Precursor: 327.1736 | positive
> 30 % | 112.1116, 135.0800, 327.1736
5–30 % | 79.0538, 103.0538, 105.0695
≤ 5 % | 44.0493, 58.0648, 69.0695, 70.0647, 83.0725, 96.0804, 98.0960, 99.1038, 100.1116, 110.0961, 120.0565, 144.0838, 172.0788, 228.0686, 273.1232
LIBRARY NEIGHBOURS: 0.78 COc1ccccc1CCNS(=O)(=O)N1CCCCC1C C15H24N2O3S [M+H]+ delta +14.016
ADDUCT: [M+H]+
CANDIDATE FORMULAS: C16H26N2O3S (-0.3 ppm), C14H28F2N2S2 (+0.4 ppm), C9H26N8OS2 (-2.4 ppm), C9H20F6N6 (+2.9 ppm); 20 CHNOPSFCl formulas within 5 ppm
FORMULA: C16H26N2O3S
PRECURSOR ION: C16H27N2O3S+
SMILES: COc1ccc(CCS(=O)(=O)NCC2CCN(C)CC2)cc1
INSTRUMENT: Orbitrap ID-X
COLLISION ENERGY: NCE 20/45/60 merged
